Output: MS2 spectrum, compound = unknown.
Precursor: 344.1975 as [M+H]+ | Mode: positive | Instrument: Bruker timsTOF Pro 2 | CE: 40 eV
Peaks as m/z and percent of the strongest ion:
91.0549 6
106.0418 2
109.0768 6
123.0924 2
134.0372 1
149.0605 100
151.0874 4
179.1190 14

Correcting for [M+H]+, the parent compound comes out at 344.1975 - 1.0073 = 343.1902 Da.
Taking C19H25N3O3 from the 40 candidates at 10 ppm (+1.8 ppm error, RDBE 9).
Identify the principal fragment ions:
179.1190 C10H15N2O+, loss of C9H11NO2
151.0874 C8H11N2O+, loss of C11H15NO2
149.0605 C9H9O2+, loss of C10H17N3O
109.0768 C6H9N2+, loss of C13H17NO3
91.0549 C7H7+, loss of C12H19N3O3
Putative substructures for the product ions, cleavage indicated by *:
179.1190 *C1CCCOC1c1cnn(CC)c1
149.0605 *C(=O)c1ccc(C)cc1OC
109.0768 *C(*)c1cnn(CC)c1
91.0549 *c1ccc(C)cc1*
ID: CCn1cc(C2OCCCC2NC(=O)c2ccc(C)cc2OC)cn1  FORMULA: C19H25N3O3
WARNING: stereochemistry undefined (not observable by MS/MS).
